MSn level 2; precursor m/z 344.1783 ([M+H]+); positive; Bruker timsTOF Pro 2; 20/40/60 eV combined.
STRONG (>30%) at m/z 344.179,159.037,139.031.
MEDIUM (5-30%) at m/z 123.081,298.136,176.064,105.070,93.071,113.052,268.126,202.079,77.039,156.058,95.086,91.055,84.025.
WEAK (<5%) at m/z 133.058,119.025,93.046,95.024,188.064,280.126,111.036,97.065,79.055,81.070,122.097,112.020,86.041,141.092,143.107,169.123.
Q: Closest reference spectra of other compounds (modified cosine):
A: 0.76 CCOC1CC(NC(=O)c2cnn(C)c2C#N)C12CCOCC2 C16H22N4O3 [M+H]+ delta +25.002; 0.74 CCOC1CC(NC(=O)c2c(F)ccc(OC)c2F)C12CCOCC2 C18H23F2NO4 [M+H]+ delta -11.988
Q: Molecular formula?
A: C16H23F2N3O3
Q: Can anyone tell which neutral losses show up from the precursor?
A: C2H6O (ethanol) to 298.136
Q: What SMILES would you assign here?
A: C1CC2(CCO1)C(NC(=O)c1ccnn1CC(F)F)CC2OCC
